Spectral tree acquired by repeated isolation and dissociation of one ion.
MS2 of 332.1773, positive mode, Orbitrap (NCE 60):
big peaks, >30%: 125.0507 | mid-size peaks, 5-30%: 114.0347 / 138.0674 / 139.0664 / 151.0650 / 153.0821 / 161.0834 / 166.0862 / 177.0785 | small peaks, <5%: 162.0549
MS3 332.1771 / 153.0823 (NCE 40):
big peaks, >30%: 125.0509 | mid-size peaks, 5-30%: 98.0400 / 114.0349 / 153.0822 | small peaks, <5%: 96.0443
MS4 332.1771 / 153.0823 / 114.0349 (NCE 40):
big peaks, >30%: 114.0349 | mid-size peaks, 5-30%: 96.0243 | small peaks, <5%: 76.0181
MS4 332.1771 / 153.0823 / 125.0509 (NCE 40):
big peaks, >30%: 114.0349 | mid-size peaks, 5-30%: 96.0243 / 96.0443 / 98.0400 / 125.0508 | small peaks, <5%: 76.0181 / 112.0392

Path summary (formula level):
C18H23FN3O2+, minus C10H13NO2 gives C8H10FN2+, minus C2H4 gives C6H6FN2+
Which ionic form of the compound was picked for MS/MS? [M+H]+. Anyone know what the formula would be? C18H22FN3O2. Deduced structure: COc1cc(OC)cc(N2CCCN(c3cccc(F)n3)CC2)c1.
